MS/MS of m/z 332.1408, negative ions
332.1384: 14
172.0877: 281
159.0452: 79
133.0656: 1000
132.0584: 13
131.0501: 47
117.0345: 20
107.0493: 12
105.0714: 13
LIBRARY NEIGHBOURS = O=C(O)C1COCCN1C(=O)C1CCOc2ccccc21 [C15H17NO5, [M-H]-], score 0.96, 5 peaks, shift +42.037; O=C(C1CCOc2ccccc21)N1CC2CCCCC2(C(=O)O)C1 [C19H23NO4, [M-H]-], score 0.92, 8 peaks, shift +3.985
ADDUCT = [M-H]-
CANDIDATE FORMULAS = C20H19N3O2 (+1.0 ppm), C17H20FN3O3 (-2.4 ppm), C12H26ClF2N3OS (+8.3 ppm); 48 CHNOPSFCl formulas within 10 ppm
FORMULA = C20H19N3O2
SMILES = Cc1cnn(-c2ccccc2)c1NC(=O)C1CCOc2ccccc21
NAME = N-(4-methyl-1-phenyl-1H-pyrazol-5-yl)-3,4-dihydro-2H-1-benzopyran-4-carboxamide
INSTRUMENT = Bruker timsTOF Pro 2
COLLISION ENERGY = 40 eV
CCS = 178.4
